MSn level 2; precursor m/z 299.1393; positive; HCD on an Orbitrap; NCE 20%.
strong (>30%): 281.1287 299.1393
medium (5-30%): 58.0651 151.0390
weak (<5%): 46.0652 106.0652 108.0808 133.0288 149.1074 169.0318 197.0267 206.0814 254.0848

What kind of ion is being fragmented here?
[M+H]+
Formula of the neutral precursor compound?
C17H18N2O3
Peak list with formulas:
281.1287 C17H17N2O2+; 151.0390 C8H7O3+; 149.1074 C9H13N2+; 133.0288 C8H5O2+; 58.0651 C3H8N+
What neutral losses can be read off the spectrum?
H2O (water) to 281.1287
Give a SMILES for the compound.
c12c(cccc1C(=O)O)CN(CCc1cccnc1)CCO2
Title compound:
4-[2-(pyridin-3-yl)ethyl]-2,3,4,5-tetrahydro-1,4-benzoxazepine-9-carboxylic acid
